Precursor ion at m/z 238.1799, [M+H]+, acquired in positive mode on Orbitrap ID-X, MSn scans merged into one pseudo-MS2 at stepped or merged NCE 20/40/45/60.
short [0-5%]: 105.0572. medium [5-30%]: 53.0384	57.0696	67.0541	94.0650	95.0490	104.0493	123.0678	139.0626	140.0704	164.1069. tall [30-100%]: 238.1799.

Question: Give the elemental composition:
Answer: C14H23NO2
Question: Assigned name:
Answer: Piroctone
Question: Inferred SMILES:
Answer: Cc1cc(CC(C)CC(C)(C)C)n(O)c(=O)c1
